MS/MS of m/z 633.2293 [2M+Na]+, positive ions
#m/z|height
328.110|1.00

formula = C15H19N3O2S
precursor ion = C30H38N6NaO4S2+
instrument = Bruker timsTOF Pro 2
collision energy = 20 eV
ccs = 262.1
